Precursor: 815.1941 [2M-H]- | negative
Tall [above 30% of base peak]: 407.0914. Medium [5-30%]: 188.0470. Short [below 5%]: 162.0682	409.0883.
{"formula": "C21H17ClN4O3", "precursor_ion": "C42H33Cl2N8O6-", "fragments": "407.0914 C21H16ClN4O3-, 188.0470 C9H6N3O2-", "smiles": "Cc1[nH]c2ccnn2c(=O)c1CC(=O)Nc1ccc(Oc2ccccc2Cl)cc1", "instrument": "Bruker timsTOF Pro 2", "collision_energy": "20/40/60 eV combined", "ccs": "274.6"}
